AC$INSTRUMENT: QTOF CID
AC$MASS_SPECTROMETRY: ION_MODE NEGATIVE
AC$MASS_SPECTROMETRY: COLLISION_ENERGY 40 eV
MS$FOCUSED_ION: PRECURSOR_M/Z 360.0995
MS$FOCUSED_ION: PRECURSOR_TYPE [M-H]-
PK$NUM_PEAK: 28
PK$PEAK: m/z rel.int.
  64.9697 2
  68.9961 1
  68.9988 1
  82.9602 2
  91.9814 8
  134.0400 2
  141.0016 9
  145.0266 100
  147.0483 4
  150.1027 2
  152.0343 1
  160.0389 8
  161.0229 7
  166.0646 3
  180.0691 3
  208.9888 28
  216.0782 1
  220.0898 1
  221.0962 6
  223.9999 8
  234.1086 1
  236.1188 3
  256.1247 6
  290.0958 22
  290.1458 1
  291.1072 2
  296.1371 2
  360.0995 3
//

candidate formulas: C15H18F3N3O2S (-1.1 ppm), C18H17F2N3OS (+2.0 ppm), C21H11N7 (-2.3 ppm), C10H13F2N9O4 (+2.5 ppm), C11H20N7O3PS (-5.0 ppm); 101 CHNOPSFCl formulas within 10 ppm
formula: C15H18F3N3O2S
fragments: 290.0958 C14H16N3O2S-; 223.9999 C7H5F3NO2S-; 208.9888 C7H4F3O2S-; 145.0266 C7H4F3-; 141.0016 C6H5O2S-; 91.9814 CH2NO2S-
smiles: Cc1nn(C)c(C)c1CCNS(=O)(=O)c1ccccc1C(F)(F)F
